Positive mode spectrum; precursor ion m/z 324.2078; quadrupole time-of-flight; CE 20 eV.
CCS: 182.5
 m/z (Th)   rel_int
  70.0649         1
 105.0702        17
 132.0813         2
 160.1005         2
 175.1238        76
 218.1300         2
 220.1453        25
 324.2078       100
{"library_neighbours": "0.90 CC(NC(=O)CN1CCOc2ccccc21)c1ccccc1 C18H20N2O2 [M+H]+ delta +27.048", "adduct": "[M+H]+", "formula": "C20H25N3O", "smiles": "CC(NC(=O)CN1CCN(c2ccccc2)CC1)c1ccccc1"}
